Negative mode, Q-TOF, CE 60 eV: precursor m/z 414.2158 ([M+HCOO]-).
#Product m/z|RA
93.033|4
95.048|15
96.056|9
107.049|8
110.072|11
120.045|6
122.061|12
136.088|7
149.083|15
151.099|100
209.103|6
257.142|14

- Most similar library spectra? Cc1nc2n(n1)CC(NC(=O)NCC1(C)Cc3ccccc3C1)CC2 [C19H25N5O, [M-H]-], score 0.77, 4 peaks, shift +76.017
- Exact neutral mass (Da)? 369.2165
- Deduce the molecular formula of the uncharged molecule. C20H27N5O2
- Can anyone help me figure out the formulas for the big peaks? 257.142 C14H17N4O-; 151.099 C7H11N4-; 149.083 C7H9N4-
- Which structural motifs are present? amide; secondary amine; benzene ring
- Please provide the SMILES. Cc1nc2n(n1)CC(NCc1ccccc1OCC(=O)NCC1CC1)CC2
